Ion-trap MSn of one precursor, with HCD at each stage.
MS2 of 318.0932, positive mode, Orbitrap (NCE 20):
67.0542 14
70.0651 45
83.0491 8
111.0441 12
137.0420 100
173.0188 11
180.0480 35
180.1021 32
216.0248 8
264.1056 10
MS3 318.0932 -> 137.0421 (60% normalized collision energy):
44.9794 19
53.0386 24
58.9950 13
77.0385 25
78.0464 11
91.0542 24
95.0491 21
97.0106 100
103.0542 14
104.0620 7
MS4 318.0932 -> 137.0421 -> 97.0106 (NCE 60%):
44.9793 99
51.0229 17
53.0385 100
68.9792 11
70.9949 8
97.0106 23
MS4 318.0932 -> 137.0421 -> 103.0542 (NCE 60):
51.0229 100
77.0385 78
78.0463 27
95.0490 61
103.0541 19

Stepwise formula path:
C14H21ClNO3S+ -(C6H12ClNO3)-> C8H9S+ -(C3H4)-> C5H5S+
C14H21ClNO3S+ -(C6H12ClNO3)-> C8H9S+ -(H2S)-> C8H7+
ADDUCT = [M+H]+
FORMULA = C14H20ClNO3S
SMILES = O=C(NCCCCc1ccc(Cl)s1)C(O)C1(O)CCC1
